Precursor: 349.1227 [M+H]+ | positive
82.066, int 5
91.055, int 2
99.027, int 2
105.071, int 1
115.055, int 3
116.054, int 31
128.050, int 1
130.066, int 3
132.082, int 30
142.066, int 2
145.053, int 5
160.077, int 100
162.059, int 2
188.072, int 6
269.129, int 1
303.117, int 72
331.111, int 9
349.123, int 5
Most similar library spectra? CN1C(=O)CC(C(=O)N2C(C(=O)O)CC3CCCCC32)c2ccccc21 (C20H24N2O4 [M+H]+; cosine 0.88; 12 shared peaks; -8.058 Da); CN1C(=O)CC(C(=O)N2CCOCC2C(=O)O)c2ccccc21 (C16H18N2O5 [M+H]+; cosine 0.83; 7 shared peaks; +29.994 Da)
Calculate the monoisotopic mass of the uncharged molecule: 348.1144
MolecularFormula: C17H20N2O4S
Calculated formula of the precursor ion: C17H21N2O4S+
Which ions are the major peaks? 303.117 C16H19N2O2S+; 160.077 C10H10NO+; 116.054 C5H10NS+
Substructure-indicative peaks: 91.055 = benzyl/tropylium
What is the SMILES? CN1C(=O)CC(C(=O)NC2(C(=O)O)CCSCC2)c2ccccc21
Which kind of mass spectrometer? Bruker timsTOF Pro 2
Which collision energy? 20/40/60 eV combined
CCS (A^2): 176.4
